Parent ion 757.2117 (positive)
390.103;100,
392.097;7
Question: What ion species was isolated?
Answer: [2M+Na]+
Question: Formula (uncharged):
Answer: C17H22ClN3O2S
Question: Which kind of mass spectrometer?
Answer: Bruker timsTOF Pro 2
Question: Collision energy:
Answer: 40 eV
Question: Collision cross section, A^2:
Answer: 266.6
